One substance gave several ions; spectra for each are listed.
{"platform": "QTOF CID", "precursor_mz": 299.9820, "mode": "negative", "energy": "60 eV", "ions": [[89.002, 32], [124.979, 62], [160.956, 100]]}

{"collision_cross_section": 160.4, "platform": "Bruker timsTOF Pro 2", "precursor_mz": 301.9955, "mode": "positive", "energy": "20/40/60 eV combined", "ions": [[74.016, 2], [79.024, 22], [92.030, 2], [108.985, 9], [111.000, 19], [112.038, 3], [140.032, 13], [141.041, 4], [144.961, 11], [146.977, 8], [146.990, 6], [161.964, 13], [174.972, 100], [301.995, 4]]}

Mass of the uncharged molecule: 300.9893 from 299.9820 as [M-H]-; 300.9882 from 301.9955 as [M+H]+.
1. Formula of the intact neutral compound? C10H8Cl2F3NO2
2. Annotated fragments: from the [M+H]+ precursor, 146.977 C6H5Cl2+, 144.961 C6H3Cl2+, 140.032 C4H5F3NO+, 111.000 C6H4Cl+, 79.024 C2H3F2N+
3. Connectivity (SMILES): Clc1cc(Cl)ccc1OCC(=O)NCC(F)(F)F
